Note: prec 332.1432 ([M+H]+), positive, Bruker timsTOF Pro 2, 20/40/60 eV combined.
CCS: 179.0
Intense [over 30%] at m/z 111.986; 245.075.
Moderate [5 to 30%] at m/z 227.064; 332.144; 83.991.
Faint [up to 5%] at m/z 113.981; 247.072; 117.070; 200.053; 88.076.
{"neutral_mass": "331.1354", "formula": "C17H21N3O2S", "groups": "amide; tertiary amine; benzene ring; morpholine; thiazole", "smiles": "Cc1cccc(C(CNC(=O)c2cscn2)N2CCOCC2)c1", "name": "N-[2-(3-methylphenyl)-2-(morpholin-4-yl)ethyl]-1,3-thiazole-4-carboxamide"}
